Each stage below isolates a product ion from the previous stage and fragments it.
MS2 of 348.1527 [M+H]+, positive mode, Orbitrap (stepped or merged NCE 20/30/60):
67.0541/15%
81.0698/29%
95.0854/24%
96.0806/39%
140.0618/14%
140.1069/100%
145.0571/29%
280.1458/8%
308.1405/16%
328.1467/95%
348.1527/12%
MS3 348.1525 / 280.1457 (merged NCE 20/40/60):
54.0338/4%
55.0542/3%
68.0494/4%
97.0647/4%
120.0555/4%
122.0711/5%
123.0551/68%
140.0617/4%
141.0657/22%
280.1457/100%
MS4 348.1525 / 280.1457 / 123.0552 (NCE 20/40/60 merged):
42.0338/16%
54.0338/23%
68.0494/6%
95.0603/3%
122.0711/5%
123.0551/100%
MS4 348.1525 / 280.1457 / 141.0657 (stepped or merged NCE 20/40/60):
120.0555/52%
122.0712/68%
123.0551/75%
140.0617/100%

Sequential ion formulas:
C15H21F3N3O3+, minus CH2F2O gives C14H19FN3O2+, minus C8H12FNO gives C6H7N2O+
- Molecular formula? C15H20F3N3O3
- Please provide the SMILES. Cn1cc(CC(=O)N2CCCC(CCC(=O)O)C2)c(C(F)(F)F)n1
